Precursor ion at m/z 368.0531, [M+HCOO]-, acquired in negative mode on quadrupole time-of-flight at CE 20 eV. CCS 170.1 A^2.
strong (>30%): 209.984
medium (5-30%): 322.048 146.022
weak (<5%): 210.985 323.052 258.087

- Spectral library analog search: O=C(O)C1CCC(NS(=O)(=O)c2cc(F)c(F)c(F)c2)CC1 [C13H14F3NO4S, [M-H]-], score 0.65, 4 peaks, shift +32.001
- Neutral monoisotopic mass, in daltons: 323.0551
- Which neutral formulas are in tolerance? C11H12F3N3O3S (-0.8 ppm), C19H8F3NO (-2.8 ppm), C13H13N3O5S (-8.3 ppm); 81 CHNOPSFCl formulas within 10 ppm
- Identify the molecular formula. C11H12F3N3O3S
- Assigned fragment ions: 322.048 C11H11F3N3O3S-; 209.984 C6H3F3NO2S-
- Functional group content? lactam, sulfonamide, pyridine, piperazine, trifluoromethyl
- Structural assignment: S(=O)(=O)(c1ccc(C(F)(F)F)nc1)N1CCNC(=O)C1C
